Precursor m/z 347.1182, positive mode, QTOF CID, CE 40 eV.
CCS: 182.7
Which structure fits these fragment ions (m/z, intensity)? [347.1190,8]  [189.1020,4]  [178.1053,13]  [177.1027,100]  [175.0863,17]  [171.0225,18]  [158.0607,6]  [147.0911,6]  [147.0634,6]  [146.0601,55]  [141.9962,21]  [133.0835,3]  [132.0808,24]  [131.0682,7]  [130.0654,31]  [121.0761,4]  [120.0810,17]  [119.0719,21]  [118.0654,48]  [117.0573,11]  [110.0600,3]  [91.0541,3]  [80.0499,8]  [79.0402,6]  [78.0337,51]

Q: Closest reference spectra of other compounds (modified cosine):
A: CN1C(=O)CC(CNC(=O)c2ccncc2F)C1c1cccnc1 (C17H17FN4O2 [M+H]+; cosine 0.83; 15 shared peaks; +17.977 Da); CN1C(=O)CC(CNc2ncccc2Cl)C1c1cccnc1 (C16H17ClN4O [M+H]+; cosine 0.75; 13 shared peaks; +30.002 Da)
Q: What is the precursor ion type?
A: [M+H]+
Q: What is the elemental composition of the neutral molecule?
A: C16H18N4O3S
Q: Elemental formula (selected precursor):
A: C16H19N4O3S+
Q: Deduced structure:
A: c1ncccc1S(=O)(=O)NCC1CC(=O)N(C)C1c1cccnc1
